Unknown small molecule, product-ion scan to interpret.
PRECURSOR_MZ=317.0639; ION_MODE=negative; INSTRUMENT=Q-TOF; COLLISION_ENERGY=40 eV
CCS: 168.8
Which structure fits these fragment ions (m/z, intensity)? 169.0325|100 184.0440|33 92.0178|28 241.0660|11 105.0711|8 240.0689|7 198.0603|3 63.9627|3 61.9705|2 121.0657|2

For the [M-H]- case the neutral comes to 317.0639 + 1.0073 = 318.0712 Da.
With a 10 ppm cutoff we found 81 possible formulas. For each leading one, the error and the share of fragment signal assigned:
C10H12F2N6O2S +0.4 ppm, 100%
C12H18N2O4S2 +1.2 ppm, 100%
C9H16F2N2O6S +4.6 ppm, 100%
Tie-break: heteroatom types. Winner C12H18N2O4S2 (+1.2 ppm, RDBE 5); runner-up C10H12F2N6O2S needs more element kinds.
The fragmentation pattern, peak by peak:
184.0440 C8H10NO2S-, loss of C4H7NO2S
169.0325 C8H9O2S-, loss of C4H8N2O2S
105.0711 C8H9-, loss of C4H8N2O4S2
92.0178 C2H6NOS-, loss of C10H11NO3S
Name: N-[dimethyl(oxo)-lambda6-sulfanylidene]-2-(2-ethylbenzenesulfonamido)acetamide; Formula: C12H18N2O4S2; SMILES: CCc1ccccc1S(=O)(=O)NCC(=O)N=S(C)(C)=O
